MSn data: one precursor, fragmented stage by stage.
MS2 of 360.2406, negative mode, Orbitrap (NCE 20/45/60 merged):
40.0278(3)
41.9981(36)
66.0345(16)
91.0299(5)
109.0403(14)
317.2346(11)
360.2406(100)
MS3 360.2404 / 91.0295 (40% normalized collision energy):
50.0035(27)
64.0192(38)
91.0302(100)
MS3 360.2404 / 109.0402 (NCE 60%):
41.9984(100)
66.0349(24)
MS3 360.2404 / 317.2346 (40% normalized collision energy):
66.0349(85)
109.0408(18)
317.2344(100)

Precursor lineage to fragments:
C19H30N5O2-, minus C14H27N3O2 gives C5H3N2-
C19H30N5O2-, minus C14H25N3O gives C5H5N2O-
C19H30N5O2-, minus CHNO gives C18H29N4O-
- Adduct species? [M-H]-
- Deduce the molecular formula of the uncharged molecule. C19H31N5O2
- Top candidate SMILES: C1CC(CCNC(=O)c2ccc(C(N)=O)[nH]2)CCN1C1CCN(C)CC1
